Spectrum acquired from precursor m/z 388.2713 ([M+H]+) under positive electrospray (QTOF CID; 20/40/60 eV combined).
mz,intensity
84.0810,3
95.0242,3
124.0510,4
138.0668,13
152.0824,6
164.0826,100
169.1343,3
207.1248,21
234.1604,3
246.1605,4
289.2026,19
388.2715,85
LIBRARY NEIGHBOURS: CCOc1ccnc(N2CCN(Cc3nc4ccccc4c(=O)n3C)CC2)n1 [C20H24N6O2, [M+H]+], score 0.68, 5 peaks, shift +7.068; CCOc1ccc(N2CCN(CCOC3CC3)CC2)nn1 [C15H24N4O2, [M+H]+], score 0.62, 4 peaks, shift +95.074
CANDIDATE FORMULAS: C21H33N5O2 (+1.5 ppm), C19H38N3O3P (-2.7 ppm), C20H37NO6 (+5.0 ppm), C26H33N3 (-8.8 ppm); 20 CHNOPSFCl formulas within 10 ppm
FORMULA: C21H33N5O2
FRAGMENTS: 289.2026 C16H25N4O+, 207.1248 C10H15N4O+, 164.0826 C8H10N3O+
SMILES: O=C(CN1CCCN(c2cncc(OCC3CCCC3)n2)CC1)N1CCCC1
NAME: 2-{4-[6-(cyclopentylmethoxy)pyrazin-2-yl]-1,4-diazepan-1-yl}-1-(pyrrolidin-1-yl)ethan-1-one
